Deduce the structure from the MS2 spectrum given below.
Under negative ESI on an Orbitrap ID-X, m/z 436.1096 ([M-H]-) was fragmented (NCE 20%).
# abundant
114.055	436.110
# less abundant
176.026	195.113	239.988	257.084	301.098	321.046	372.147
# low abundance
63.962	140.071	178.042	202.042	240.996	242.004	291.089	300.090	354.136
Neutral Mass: 437.1176
Precursor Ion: C20H23ClN3O4S-
Fragments: 372.147 C20H23ClN3O2-; 321.046 C15H14ClN2O2S-; 257.084 C15H14ClN2-; 195.113 C10H15N2O2-; 114.055 C5H8NO2-
Neutral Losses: O2S (sulfur dioxide) to 372.147
Formula: C20H24ClN3O4S
Rdbe: 10
Groups: amide; sulfonamide; benzene ring; piperidine; aryl chloride
Name: N-{1-[5-(3-CHLOROPHENYL)-4-METHYL-1,1-DIOXIDO-3-ISOTHIAZOLYL]-4-PIPERIDINYL}TETRAHYDRO-2-FURANCARBOXAMIDE
Smiles: C1(C(=O)NC2CCN(C3=NS(=O)(=O)C(c4cccc(Cl)c4)=C3C)CC2)CCCO1
